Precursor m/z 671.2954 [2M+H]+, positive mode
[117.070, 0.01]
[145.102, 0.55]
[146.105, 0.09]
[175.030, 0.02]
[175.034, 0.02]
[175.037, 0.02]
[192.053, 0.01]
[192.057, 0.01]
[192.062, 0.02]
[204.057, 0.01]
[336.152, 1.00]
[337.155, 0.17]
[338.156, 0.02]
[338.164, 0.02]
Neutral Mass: 335.1445
Formula: C17H19F2N3O2
Fragments: 336.152 C17H20F2N3O2+; 145.102 C11H13+
Smiles: Cn1nc(C(=O)NCC2CCCc3ccccc32)cc1OC(F)F
Instrument: Bruker timsTOF Pro 2
Collision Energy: 40 eV
Ccs: 254.5
